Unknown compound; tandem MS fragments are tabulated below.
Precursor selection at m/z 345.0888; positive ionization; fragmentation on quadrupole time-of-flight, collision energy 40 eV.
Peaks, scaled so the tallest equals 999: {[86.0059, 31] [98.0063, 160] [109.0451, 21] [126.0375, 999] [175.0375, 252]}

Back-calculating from [M+H]+, 345.0888 - 1.0073 yields a neutral mass of 344.0815 Da.
Elemental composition C15H15F3N2O2S (+2.6 ppm, RDBE 8), picked from 109 formulas within 10 ppm.
Given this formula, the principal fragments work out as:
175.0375 C8H6F3O+, loss of C7H10N2OS
126.0375 C6H8NS+, loss of C9H8F3NO2
98.0063 C4H4NS+, loss of C11H12F3NO2
86.0059 C3H4NS+, loss of C12H12F3NO2
Interpreted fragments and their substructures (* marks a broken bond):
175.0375 *Cc1cccc(OC(F)(F)F)c1
126.0375 *C(CC)c1nccs1
98.0063 *C(*)c1nccs1
86.0059 *c1nccs1
It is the C15H15F3N2O2S compound drawn as CCC(NC(=O)Cc1cccc(OC(F)(F)F)c1)c1nccs1.
